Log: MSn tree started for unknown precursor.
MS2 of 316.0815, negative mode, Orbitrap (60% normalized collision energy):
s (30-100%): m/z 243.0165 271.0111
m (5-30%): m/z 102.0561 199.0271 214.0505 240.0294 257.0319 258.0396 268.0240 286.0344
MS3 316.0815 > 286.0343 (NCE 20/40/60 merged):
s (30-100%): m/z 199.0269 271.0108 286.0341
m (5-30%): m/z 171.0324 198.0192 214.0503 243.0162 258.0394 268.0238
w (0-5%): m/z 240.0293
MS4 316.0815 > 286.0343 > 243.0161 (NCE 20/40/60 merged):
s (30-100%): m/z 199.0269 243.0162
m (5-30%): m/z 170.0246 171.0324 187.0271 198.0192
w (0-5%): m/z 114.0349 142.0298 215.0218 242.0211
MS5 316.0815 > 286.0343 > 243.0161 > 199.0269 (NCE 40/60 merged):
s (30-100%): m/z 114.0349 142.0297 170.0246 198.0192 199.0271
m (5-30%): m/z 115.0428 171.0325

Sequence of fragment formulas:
C16H14NO6- -(C2H6)-> C14H8NO6- -(C2H3O)-> C12H5NO5- -(CO2)-> C11H5NO3-
Q: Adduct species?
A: [M-H]-
Q: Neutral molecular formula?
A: C16H15NO6
Q: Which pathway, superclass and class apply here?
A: Alkaloids / Anthranilic acid alkaloids
Q: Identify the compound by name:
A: buxifoliadine-H
Q: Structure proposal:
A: COc1c(O)ccc2c(=O)c3c(O)cc(O)c(OC)c3n(C)c12
